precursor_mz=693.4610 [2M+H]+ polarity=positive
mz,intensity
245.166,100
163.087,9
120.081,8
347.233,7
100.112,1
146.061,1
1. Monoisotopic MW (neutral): 346.2256
2. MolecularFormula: C20H30N2O3
3. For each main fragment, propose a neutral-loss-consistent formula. 347.233 C20H31N2O3+; 245.166 C15H21N2O+; 163.087 C9H11N2O+; 120.081 C8H10N+
4. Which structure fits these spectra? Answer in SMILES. CC(NC(=O)NCc1ccc(COC2CCOCC2)cc1)C1CCC1
5. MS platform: Bruker timsTOF Pro 2
6. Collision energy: 40 eV
7. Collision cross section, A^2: 278.7
